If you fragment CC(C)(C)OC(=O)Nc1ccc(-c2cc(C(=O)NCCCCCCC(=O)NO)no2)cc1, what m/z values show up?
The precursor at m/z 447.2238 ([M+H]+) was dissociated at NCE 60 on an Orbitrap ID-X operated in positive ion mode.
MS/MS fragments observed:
strong (>30%): 55.0543 [C4H7+] 83.0855 [C6H11+] 156.0557 [C9H6N3+]
medium (5-30%): 69.0699 [C5H9+] 93.0699 [C7H9+] 110.0965 [C7H12N+] 164.0344 249.0510
